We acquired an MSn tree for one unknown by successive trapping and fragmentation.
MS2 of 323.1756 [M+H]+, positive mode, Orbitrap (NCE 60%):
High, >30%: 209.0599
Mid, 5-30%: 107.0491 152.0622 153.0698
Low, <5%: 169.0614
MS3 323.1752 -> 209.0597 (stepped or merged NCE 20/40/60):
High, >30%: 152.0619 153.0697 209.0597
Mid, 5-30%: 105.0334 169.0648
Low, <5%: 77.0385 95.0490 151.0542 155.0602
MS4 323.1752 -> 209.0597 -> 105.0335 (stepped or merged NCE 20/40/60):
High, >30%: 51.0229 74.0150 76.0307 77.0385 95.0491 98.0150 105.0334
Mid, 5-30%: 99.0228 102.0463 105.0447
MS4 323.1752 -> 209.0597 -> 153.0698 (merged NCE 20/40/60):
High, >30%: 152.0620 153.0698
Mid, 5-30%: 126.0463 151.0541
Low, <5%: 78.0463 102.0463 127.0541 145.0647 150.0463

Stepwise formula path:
C20H23N2O2+ -(C6H14N2)-> C14H9O2+ -(C7H4O)-> C7H5O+
C20H23N2O2+ -(C6H14N2)-> C14H9O2+ -(C2O2)-> C12H9+
Formula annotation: C20H22N2O2. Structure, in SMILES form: CCN1CCN(C(=O)c2ccccc2C(=O)c2ccccc2)CC1.
